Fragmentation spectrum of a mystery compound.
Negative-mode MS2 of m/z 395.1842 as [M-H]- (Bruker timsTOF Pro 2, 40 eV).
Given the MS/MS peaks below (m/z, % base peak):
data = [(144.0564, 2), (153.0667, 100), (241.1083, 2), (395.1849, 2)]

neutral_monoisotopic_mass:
396.1910
Give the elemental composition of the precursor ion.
C20H23N6O3-
Major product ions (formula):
153.0667 C7H9N2O2-
Annotate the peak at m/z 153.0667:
C7H9N2O2-
Neutral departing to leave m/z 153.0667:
C13H14N4O
What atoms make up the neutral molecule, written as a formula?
C20H24N6O3
Degree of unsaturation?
12
Key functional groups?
amide; imide; urea; benzene ring
Inferred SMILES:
CC(NC(=O)CCN1C(=O)NC2(CCCC2)C1=O)c1ccc(-n2cncn2)cc1
Identify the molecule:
3-{2,4-dioxo-1,3-diazaspiro[4.4]nonan-3-yl}-N-{1-[4-(1H-1,2,4-triazol-1-yl)phenyl]ethyl}propanamide
